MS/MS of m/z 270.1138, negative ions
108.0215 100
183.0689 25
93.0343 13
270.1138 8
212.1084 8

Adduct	[M-H]-
Candidate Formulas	C16H17NO3 (+0.9 ppm), C10H19F2NO5 (-7.6 ppm), C7H22N5O2PS (-7.8 ppm), C8H22ClN5OS (-8.4 ppm); 22 CHNOPSFCl formulas within 10 ppm
Formula	C16H17NO3
Precursor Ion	C16H16NO3-
Smiles	CCOc1ccc(OCC(=O)Nc2ccccc2)cc1
Instrument	Bruker timsTOF Pro 2
Collision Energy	20/40/60 eV combined
Ccs	171.2
